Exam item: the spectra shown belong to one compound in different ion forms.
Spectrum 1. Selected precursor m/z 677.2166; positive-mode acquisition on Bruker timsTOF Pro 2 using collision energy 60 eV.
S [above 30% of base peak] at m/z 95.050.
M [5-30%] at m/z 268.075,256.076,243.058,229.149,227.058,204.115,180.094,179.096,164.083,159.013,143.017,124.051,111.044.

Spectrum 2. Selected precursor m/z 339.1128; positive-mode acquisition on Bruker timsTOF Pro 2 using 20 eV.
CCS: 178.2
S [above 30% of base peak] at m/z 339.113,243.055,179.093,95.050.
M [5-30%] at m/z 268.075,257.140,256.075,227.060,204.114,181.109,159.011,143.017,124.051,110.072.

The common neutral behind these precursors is 338.1047 from 677.2166 as [2M+H]+; 338.1055 from 339.1128 as [M+H]+.
Formula: C14H18N4O4S
Fragments: from the [M+H]+ precursor, 243.055 C8H11N4O3S+, 227.060 C8H11N4O2S+, 179.093 C8H11N4O+, 159.011 C6H7O3S+, 95.050 C6H7O+
Smiles: Cc1cc(S(=O)(=O)NC2CCN(c3ccn(C)n3)C2=O)c(C)o1
